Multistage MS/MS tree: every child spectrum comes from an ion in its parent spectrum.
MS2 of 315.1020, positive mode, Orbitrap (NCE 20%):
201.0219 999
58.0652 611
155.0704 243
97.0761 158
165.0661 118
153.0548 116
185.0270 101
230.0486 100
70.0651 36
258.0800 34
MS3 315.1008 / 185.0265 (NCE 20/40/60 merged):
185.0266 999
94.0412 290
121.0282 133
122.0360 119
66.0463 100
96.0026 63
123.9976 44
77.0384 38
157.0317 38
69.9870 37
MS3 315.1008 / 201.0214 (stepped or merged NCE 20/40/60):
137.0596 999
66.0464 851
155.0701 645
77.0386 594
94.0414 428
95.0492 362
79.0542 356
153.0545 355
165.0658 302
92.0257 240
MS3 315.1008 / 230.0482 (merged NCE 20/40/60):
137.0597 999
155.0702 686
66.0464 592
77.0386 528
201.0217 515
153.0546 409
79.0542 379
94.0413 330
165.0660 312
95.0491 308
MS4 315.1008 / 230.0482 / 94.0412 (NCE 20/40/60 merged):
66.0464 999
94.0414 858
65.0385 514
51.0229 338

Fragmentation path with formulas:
C13H19N2O5S+, minus C5H10N2O2 gives C8H9O3S+
C13H19N2O5S+, minus C5H10N2O gives C8H9O4S+
C13H19N2O5S+, minus C4H7NO gives C9H12NO4S+, minus C3H6NO3S gives C6H6O+
- What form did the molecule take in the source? [M+H]+
- Chemical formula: C13H18N2O5S
- Best-matching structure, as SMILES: COc1ccc(S(=O)(=O)NCC(=O)NC2CC2)cc1OC
